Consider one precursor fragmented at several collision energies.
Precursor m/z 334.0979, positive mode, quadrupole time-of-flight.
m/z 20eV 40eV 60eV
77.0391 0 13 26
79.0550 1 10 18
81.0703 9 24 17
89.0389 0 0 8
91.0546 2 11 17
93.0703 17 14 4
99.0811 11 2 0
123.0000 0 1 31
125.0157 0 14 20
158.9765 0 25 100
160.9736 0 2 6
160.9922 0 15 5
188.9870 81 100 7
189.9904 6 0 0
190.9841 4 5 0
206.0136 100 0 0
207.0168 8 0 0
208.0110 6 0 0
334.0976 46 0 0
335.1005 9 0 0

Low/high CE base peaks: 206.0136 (C8H10Cl2NO+) / 158.9765 (C7H5Cl2+).
ADDUCT: [M+H]+
FORMULA: C15H21Cl2NO3
SMILES: c1(Cl)cc(Cl)cc(CNC2(CCO)CCOCC2)c1OC
